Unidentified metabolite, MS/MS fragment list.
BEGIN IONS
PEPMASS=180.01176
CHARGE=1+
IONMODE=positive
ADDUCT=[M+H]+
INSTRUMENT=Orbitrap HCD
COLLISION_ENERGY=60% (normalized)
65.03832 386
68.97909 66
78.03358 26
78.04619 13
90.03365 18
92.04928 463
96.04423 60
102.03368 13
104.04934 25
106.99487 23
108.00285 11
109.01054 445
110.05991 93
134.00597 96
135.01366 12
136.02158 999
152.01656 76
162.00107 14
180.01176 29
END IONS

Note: [M+H]+ assumed; M = 180.01176 - 1.0073 = 179.0045 Da.
My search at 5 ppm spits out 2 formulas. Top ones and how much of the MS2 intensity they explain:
C8H5NO2S +2.1 ppm, 97%
C5H6FNO3S -4.2 ppm, 19%
For C8H5NO2S, m/z 136.02158 corresponds to C7H6NS+; C5H6FNO3S offers no such fragment.
With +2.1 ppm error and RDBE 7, C8H5NO2S fits the fragments better than the alternatives.
With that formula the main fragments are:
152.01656 C7H6NOS+, loss of carbon monoxide (CO)
136.02158 C7H6NS+, loss of carbon dioxide (CO2)
134.00597 C7H4NS+, loss of formic acid (or H2O + CO) (CH2O2)
Fragmentation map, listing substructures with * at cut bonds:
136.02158 *c1cc2cccnc2s1
134.00597 *c1cc2cccnc2s1
Pretty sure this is O=C(O)c1cc2cccnc2s1 - formula checks out as C8H5NO2S.
